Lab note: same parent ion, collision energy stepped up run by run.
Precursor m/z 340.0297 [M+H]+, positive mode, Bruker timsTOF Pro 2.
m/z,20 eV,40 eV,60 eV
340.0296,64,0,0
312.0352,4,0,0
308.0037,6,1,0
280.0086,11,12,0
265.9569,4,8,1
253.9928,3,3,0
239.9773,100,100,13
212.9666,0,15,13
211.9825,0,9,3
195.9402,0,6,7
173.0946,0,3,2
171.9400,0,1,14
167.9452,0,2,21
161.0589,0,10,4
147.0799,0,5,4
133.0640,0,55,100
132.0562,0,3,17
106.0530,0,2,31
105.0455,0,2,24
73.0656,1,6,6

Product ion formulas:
280.0086 C11H11BrN3O+; 239.9773 C8H7BrN3O+; 132.0562 C7H6N3+
Proposed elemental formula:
C13H14BrN3O3
Assigned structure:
CCC(OC)C(=O)Nc1cc(-c2ccc(Br)o2)ncn1
